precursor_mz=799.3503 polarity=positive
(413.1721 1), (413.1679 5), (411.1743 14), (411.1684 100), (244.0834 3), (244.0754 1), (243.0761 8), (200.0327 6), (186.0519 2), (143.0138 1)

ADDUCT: [2M+Na]+
FORMULA: C24H24N2O3
RDBE: 14
SMILES: CC(NC(=O)c1ccccc1OCC(N)=O)C(c1ccccc1)c1ccccc1
INSTRUMENT: Bruker timsTOF Pro 2
COLLISION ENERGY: 60 eV
